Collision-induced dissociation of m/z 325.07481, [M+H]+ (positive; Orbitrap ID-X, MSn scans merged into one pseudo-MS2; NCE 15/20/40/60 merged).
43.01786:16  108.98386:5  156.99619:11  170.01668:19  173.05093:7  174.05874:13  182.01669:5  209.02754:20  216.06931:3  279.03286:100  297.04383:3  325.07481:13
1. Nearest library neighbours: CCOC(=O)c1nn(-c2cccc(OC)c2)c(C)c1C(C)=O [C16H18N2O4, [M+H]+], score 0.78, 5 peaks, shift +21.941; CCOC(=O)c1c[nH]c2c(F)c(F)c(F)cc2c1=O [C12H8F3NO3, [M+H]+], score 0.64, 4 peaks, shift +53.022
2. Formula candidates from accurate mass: C10H19F3O4S2 (-0.5 ppm), C15H14ClFN2O3 (-0.5 ppm), C7H18ClFN4O5S (+1.5 ppm), C13H10F2N4O4 (+1.6 ppm); 42 CHNOPSFCl formulas within 5 ppm
3. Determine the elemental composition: C15H14ClFN2O3
4. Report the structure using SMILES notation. CCOC(=O)c1nn(-c2ccc(F)cc2Cl)c(C)c1C(C)=O
